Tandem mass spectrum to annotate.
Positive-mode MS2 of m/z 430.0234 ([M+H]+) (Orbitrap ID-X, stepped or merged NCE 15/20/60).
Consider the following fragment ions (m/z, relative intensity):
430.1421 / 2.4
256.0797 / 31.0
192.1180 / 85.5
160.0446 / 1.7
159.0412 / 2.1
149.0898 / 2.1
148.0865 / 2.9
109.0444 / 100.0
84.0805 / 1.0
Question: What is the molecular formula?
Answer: C16H17BrFN3O3S
Question: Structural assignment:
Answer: O(c1ncc(Br)cn1)C1CCCN(S(=O)(=O)Cc2ccc(F)cc2)C1
